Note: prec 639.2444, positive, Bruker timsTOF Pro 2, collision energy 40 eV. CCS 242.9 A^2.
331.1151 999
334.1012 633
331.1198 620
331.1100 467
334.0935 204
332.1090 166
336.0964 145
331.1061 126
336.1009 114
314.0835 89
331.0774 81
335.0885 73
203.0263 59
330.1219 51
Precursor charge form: [2M+Na]+
Which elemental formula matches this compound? C17H16N4O2
